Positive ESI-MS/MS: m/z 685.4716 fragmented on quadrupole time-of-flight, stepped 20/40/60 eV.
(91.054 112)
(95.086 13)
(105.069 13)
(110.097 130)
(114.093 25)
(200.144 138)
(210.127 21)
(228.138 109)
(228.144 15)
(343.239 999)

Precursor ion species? [2M+H]+
What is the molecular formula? C21H30N2O2
Major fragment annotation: 343.239 C21H31N2O2+, 200.144 C14H18N+, 110.097 C7H12N+
Give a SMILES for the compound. c1(C(=O)NC(C2CC2)C2CC2)ccc(CN2CC(C)OC(C)C2)cc1
